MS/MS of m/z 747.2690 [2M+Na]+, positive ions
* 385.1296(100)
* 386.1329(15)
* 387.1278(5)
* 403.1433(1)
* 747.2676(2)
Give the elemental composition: C19H23ClN2O3. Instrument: Bruker timsTOF Pro 2. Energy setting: 20 eV. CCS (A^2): 280.9.
